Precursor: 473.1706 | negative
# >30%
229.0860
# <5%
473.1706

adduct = [M-H]-
candidate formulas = C27H26N2O6 (-2.6 ppm), C20H40ClO4PS2 (-3.2 ppm), C14H25F3N8O7 (-4.1 ppm); 140 CHNOPSFCl formulas within 5 ppm
formula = C27H26N2O6
smiles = Cc1cc(OCC(=O)NC(Cc2c[nH]c3ccccc23)C(=O)O)c2c3c(c(=O)oc2c1)CCCC3
name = EiM07-17269
instrument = Orbitrap ID-X
collision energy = NCE 20
